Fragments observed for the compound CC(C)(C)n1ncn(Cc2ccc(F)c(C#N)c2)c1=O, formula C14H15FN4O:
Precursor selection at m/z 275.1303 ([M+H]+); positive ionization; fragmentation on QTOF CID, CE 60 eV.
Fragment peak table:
107.0299 84 C7H4F+
108.0248 16
114.0353 4
134.0409 100 C8H5FN+
CCS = 230.7
